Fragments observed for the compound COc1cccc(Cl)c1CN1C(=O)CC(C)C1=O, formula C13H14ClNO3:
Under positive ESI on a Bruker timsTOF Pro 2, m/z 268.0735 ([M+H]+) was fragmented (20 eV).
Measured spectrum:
mz 98.0605 abund 3
mz 125.0156 abund 5
mz 126.0550 abund 6
mz 127.0317 abund 3
mz 155.0263 abund 100
